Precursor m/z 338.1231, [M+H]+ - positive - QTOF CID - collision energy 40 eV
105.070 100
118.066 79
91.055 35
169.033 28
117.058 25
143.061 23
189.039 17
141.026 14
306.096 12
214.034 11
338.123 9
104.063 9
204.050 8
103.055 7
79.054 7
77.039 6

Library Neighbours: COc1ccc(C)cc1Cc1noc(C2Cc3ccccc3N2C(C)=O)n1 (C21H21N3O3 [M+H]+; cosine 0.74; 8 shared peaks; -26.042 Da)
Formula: C15H14F3N5O
Smiles: COCc1ccccc1CNc1ccc2nnc(C(F)(F)F)n2n1
